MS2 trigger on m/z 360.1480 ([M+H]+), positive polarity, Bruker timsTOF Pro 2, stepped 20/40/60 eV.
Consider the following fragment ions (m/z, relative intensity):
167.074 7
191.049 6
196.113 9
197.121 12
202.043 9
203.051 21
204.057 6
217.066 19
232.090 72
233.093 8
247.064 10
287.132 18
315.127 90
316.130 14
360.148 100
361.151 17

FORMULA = C19H22ClN3O2
GROUPS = amide, benzene ring, pyridine, aryl chloride
SMILES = CCC(CC)(NC(=O)c1cc(C2CC2)nc2ccc(Cl)cc12)C(N)=O
